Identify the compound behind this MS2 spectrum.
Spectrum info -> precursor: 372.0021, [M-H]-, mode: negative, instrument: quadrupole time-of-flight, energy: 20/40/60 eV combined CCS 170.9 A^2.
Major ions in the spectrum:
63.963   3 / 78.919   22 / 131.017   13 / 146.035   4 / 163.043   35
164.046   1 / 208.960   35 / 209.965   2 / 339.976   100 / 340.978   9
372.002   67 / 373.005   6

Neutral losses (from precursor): CH4O (methanol) to 339.976
Molecular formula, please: C13H16BrN3O3S
Deduced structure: c12cnc(NS(=O)(=O)CC(OC)C3CC3)c(Br)c1cc[nH]2
